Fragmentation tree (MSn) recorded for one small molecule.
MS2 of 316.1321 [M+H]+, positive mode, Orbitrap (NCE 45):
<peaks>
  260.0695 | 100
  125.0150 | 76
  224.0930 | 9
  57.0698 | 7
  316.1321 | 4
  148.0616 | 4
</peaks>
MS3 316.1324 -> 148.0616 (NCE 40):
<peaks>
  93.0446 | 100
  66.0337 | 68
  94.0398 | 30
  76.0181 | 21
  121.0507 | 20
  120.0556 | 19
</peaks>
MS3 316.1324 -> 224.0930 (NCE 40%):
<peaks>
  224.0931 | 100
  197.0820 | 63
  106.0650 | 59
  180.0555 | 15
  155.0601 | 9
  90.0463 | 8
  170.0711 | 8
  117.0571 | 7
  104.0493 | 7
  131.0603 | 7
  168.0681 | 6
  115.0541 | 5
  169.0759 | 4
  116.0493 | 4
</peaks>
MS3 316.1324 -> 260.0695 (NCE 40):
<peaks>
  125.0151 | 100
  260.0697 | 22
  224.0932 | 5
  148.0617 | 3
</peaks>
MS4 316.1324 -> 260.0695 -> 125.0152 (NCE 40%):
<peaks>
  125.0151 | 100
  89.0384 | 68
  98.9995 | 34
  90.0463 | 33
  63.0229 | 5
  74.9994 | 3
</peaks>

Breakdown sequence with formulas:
C16H19ClN5+ -(C10H13Cl)-> C6H6N5+
C16H19ClN5+ -(C4H9Cl)-> C12H10N5+
C16H19ClN5+ -(C4H8)-> C12H11ClN5+ -(C5H5N5)-> C7H6Cl+
FORMULA	C16H18ClN5
SMILES	CCC(C)Nc1ncnc2c1cnn2Cc1ccc(Cl)cc1
